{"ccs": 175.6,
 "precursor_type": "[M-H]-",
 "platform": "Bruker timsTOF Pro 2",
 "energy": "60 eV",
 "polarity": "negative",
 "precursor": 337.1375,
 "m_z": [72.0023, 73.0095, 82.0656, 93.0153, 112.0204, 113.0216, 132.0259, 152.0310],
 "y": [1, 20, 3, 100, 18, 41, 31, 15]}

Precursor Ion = C17H19F2N2O3-
Formula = C17H20F2N2O3
Smiles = O=C(NCC(=O)N1CCCC2COCCC21)c1cc(F)cc(F)c1
